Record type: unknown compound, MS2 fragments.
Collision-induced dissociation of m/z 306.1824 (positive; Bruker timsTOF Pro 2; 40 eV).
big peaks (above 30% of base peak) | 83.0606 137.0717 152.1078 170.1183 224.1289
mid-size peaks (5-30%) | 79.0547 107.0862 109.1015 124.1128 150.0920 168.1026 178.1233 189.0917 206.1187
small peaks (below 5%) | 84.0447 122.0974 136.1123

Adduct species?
[M+H]+
State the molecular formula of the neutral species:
C16H23N3O3
Deduced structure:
Cc1cnn(CCC(=O)N2CCC(C(=O)O)C3CCCC32)c1
